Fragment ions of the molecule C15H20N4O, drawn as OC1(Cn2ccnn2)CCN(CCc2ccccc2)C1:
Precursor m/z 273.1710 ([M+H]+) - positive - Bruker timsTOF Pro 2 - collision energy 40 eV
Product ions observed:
|Peak|Product m/z|Abund|label|
|---|---|---|---|
|1|77.040|10|C6H5+|
|2|79.056|11|C6H7+|
|3|86.061|3|C4H8NO+|
|4|91.055|2|C7H7+|
|5|96.082|10|C6H10N+|
|6|103.055|13|C8H7+|
|7|105.071|100|C8H9+|
|8|186.128|3|C13H16N+|
|9|188.144|18|C13H18N+|
Collision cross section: 160.4
